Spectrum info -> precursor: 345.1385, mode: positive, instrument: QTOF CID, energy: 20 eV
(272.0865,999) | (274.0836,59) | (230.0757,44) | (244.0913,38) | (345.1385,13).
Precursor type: [M+H]+. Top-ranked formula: C17H20N4O2S. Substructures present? amide, thioether, benzene ring, pyrrolidine. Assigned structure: O=C(CSc1nc2ccccc2nc1N1CCCC1)N1CCCO1. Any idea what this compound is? 1-(1,2-oxazolidin-2-yl)-2-{[3-(pyrrolidin-1-yl)quinoxalin-2-yl]sulfanyl}ethan-1-one.
